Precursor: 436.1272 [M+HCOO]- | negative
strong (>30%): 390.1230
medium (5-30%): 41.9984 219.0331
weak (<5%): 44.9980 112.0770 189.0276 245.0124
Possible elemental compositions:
C12H19ClFN9O3 (+1.7 ppm), C14H27F2NO5S2 (-2.2 ppm), C19H22ClN3O4 (-2.3 ppm); 60 CHNOPSFCl formulas within 5 ppm
What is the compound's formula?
C19H22ClN3O4
Diagnostic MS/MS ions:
41.9984 = cyanate
Give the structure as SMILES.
COCC1(O)CCN(C(=O)Nc2ccnc(Oc3ccccc3Cl)c2)CC1
MS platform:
Orbitrap ID-X, MSn scans merged into one pseudo-MS2
Collision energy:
stepped or merged NCE 15/20/40/60
